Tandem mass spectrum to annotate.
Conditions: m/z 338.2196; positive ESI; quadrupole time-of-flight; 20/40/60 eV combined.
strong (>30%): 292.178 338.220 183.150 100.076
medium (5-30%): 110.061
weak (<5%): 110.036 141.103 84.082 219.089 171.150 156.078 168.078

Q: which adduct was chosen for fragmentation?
[M+H]+
Predicted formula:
C16H27N5O3
Identify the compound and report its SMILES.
CCOC(=O)c1ncn(C2CCN(C(=O)N(C)C(C)C)CC2)c1N
